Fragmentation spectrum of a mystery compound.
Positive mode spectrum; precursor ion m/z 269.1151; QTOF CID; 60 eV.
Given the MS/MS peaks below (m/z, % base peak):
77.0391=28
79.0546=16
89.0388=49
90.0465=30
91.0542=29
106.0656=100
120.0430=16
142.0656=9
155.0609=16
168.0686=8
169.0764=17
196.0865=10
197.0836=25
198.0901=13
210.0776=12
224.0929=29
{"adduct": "[M+H]+", "neutral_mass": "268.1073", "precursor_ion": "C13H13N6O+", "fragments": "106.0656 C7H8N+; 90.0465 C7H6+; 89.0388 C7H5+", "diagnostic_ions": "91.0542 = benzyl/tropylium, 77.0391 = phenyl", "formula": "C13H12N6O", "rdbe": "11", "groups": "amide; aniline nitrogen; benzene ring; pyrazole; pyrimidine", "smiles": "NC(=O)Cc1ccc(Nc2ncnc3[nH]ncc23)cc1", "name": "2-[4-({1H-pyrazolo[3,4-d]pyrimidin-4-yl}amino)phenyl]acetamide"}
